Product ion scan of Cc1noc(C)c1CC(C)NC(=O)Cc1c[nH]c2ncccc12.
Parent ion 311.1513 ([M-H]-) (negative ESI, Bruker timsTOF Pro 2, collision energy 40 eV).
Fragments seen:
110.0610   18 C6H8NO-; 117.0456   25 C7H5N2-; 129.0458   100 C8H5N2-; 131.0615   91 C8H7N2-; 153.1028   9 C8H13N2O-; 158.0721   23 C9H8N3-; 174.0669   6 C9H8N3O-; 200.0822   8 C11H10N3O-
Collision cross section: 175.0
